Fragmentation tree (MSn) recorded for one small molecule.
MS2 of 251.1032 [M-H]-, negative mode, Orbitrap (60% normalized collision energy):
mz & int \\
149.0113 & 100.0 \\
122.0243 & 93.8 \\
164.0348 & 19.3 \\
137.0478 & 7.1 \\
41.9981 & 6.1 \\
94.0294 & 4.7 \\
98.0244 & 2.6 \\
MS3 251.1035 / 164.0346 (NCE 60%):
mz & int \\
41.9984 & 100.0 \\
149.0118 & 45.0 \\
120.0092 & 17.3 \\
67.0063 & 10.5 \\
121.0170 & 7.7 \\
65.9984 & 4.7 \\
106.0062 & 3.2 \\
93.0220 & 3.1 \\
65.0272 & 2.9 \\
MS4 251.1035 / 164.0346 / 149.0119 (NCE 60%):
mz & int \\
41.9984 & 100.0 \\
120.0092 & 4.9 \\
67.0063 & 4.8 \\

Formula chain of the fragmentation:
C12H15N2O4-, minus C4H9NO gives C8H6NO3-, minus CH3 gives C7H3NO3-
FORMULA	C12H16N2O4
SMILES	COc1ccc(OC)cc1NC(=O)CNC(C)=O
